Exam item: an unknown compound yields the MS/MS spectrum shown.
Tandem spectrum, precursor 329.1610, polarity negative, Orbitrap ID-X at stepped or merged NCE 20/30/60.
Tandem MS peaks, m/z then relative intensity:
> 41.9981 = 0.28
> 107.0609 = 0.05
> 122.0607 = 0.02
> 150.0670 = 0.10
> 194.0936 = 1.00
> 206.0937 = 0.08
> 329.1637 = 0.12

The [M-H]- assignment implies a neutral mass of 329.1610 + 1.0073 = 330.1683 Da.
Formula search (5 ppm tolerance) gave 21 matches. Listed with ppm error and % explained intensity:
C12H23ClN8O -0.2 ppm, 100%
C11H23N8O2P +0.4 ppm, 100%
C17H22N4O3 -2.8 ppm, 100%
Parsimony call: C17H22N4O3 (-2.8 ppm, RDBE 9) beats C12H23ClN8O, which covers the fragments equally but needs more heteroatom kinds.
How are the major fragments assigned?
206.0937 C10H12N3O2-, loss of C7H9NO
194.0936 C9H12N3O2-, loss of C8H9NO
150.0670 C7H8N3O-, loss of C10H13NO2
107.0609 C6H7N2-, loss of C11H14N2O3
41.9981 CNO-, loss of C16H21N3O2; cyanate
Substructures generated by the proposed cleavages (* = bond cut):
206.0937 *CNC(=O)c1n[nH]c2c1CC(C)OC2C
194.0936 *NC(=O)c1n[nH]c2c1CC(C)OC2C
The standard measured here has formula C17H22N4O3 and structure Cc1cc(C)c(CNC(=O)c2n[nH]c3c2CC(C)OC3C)c(=O)[nH]1.
